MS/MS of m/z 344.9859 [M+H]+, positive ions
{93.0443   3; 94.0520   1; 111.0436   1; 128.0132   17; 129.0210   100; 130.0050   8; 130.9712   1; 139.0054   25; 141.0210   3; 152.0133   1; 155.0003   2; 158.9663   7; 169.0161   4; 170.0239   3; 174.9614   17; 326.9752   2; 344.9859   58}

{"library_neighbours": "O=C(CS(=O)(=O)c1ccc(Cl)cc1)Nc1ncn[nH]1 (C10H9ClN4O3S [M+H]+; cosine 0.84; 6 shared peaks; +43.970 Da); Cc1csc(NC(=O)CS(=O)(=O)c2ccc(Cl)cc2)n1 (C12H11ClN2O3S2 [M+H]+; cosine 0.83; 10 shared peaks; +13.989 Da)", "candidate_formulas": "C13H10Cl2N2O3S (-0.9 ppm), C12HF5N4OS (-1.5 ppm), C7H10ClF4N2O3PS (+3.4 ppm), C11H8N2O7S2 (+3.9 ppm), C10H9N4O4PS2 (-4.8 ppm); 66 CHNOPSFCl formulas within 5 ppm", "formula": "C13H10Cl2N2O3S", "precursor_ion": "C13H11Cl2N2O3S+", "fragments": "174.9614 C6H4ClO2S+; 139.0054 C6H4ClN2+; 129.0210 C5H6ClN2+", "smiles": "O=C(CS(=O)(=O)c1ccc(Cl)cc1)Nc1ccc(Cl)cn1", "instrument": "Orbitrap ID-X", "collision_energy": "stepped or merged NCE 20/30/60"}
